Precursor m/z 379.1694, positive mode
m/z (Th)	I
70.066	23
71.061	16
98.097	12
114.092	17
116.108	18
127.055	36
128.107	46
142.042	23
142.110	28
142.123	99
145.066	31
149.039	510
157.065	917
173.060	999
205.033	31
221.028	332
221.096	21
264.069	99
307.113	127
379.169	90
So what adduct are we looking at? [M+H]+. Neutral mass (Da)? 378.1613. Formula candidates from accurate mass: C19H26N2O4S (+2.1 ppm), C20H27O5P (+6.6 ppm), C17H25F3N2O2S (+8.6 ppm); 94 CHNOPSFCl formulas within 10 ppm. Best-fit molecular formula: C19H26N2O4S. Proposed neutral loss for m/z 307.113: C4H8O. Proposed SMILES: COc1ccc(S(=O)(=O)NCCN2CCOCC2(C)C)c2ccccc12. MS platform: Bruker timsTOF Pro 2. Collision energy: 40 eV. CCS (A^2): 188.6.
